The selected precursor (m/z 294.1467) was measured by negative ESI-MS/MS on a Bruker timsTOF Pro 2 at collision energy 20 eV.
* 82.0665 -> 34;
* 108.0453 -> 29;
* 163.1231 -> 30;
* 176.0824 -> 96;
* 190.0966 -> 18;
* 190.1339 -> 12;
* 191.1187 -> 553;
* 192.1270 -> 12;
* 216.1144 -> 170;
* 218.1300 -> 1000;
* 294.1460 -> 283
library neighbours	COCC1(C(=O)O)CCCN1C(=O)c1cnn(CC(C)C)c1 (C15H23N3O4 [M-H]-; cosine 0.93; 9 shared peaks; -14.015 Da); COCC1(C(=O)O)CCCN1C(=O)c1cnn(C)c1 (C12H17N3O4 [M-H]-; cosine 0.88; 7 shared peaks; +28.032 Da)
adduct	[M-H]-
neutral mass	295.1532
formula	C14H21N3O4
smiles	CCCn1cc(C(=O)N2CCCC2(COC)C(=O)O)cn1
